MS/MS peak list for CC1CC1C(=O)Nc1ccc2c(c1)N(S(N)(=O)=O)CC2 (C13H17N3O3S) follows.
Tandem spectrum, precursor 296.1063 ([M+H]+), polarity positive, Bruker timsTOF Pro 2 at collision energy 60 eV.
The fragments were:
(77.0395 29)
(78.0342 5)
(78.0480 2)
(79.0548 27)
(83.0493 9)
(89.0395 7)
(90.0482 3)
(104.0495 6)
(104.0532 3)
(106.0657 100)
(116.0503 24)
(117.0561 14)
(130.0643 2)
(132.0691 8)
(133.0768 25)
(135.0930 3)
(145.0865 2)
Collision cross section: 169.1
